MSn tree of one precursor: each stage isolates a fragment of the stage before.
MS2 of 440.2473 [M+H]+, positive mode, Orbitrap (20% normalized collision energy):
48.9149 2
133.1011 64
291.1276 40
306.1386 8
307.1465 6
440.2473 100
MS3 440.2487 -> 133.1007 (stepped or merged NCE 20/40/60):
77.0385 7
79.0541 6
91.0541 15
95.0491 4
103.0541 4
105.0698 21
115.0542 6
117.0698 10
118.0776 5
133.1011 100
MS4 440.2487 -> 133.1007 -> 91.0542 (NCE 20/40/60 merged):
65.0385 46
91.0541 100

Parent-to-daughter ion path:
C24H34N5OS+ -(C14H21N5OS)-> C10H13+ -(C3H6)-> C7H7+
Formula	C24H33N5OS
Name	1-[2-(THIOMORPHOLIN-4-YL)PYRIMIDIN-5-YL]-N-[(2,4,6-TRIMETHYLPHENYL)METHYL]PIPERIDINE-4-CARBOXAMIDE
Smiles	Cc1cc(C)c(CNC(=O)C2CCN(c3cnc(N4CCSCC4)nc3)CC2)c(C)c1
